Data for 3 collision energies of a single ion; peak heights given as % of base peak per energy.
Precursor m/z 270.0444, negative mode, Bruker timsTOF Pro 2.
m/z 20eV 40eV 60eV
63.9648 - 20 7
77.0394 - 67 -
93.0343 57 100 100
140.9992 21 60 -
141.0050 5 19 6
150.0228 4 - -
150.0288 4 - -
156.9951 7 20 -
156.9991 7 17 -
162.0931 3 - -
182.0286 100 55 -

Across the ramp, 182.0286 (C8H8NO2S-) is the base peak at the low end and 93.0343 (C6H5O-) at the high end.
Question: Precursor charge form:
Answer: [M-H]-
Question: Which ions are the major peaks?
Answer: 182.0286 C8H8NO2S-; 156.9951 C6H5O3S-; 93.0343 C6H5O-; 77.0394 C6H5-
Question: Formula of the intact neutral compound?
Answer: C11H13NO5S
Question: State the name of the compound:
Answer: 2-(morpholine-4-sulfonyl)benzoic acid
Question: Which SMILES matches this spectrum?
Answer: O=C(O)c1ccccc1S(=O)(=O)N1CCOCC1
